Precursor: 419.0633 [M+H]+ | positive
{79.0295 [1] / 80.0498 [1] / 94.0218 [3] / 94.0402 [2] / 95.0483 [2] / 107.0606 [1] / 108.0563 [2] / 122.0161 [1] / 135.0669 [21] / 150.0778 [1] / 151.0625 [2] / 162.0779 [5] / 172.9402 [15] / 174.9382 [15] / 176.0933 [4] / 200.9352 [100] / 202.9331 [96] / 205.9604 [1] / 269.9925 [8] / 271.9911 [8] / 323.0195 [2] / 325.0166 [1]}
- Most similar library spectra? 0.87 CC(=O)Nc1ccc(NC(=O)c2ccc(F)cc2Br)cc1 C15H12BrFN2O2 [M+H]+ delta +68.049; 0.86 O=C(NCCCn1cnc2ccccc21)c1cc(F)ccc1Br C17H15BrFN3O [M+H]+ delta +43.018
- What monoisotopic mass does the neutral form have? 418.0553
- State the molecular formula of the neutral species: C17H16BrFN6O
- Assign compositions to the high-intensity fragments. 269.9925 C11H10BrFNO+; 200.9352 C7H3BrFO+; 176.0933 C8H10N5+; 172.9402 C6H3BrF+; 162.0779 C7H8N5+; 135.0669 C6H7N4+
- Structure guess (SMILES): Cc1nnc2ccc(N3CCN(C(=O)c4ccc(Br)cc4F)CC3)nn12
- MS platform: Bruker timsTOF Pro 2
- Which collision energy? 60 eV
- CCS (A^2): 190.8
